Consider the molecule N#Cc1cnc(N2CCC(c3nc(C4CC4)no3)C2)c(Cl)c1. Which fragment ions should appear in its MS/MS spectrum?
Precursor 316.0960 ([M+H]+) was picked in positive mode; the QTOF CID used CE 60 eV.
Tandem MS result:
high at m/z 236.094 181.065 109.980 [C5HClN+] 103.029 [C6H3N2+].
